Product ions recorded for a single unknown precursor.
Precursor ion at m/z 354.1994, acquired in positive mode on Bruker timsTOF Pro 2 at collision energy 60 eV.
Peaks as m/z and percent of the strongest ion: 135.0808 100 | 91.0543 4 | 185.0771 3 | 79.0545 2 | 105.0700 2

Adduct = [M+H]+
Formula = C18H25F2N3O2
Smiles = Cc1cc(CN2CCC(N3CCNC3=O)CC2)cc(C)c1OC(F)F
